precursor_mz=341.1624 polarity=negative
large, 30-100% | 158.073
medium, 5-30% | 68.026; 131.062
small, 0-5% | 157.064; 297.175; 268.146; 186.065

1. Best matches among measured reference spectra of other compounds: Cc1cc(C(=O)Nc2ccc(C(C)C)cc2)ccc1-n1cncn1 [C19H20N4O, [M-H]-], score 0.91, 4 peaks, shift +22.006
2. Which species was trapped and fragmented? [M-H]-
3. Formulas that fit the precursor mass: C18H22N4O3 (+1.4 ppm), C16H24F2N4S (+2.1 ppm), C16H32Cl2O3 (-9.3 ppm); 50 CHNOPSFCl formulas within 10 ppm
4. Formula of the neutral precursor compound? C18H22N4O3
5. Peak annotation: 158.073 C9H8N3-, 157.064 C11H9O-, 68.026 C2H2N3-
6. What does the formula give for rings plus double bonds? 10
7. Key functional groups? carboxylic acid; amide; benzene ring
8. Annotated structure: Cc1cc(C(=O)N2CCCC(CC(=O)O)CC2)ccc1-n1cncn1
9. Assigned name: 2-{1-[3-methyl-4-(1H-1,2,4-triazol-1-yl)benzoyl]azepan-4-yl}acetic acid
10. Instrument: Bruker timsTOF Pro 2
11. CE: 40 eV
12. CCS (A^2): 186.1
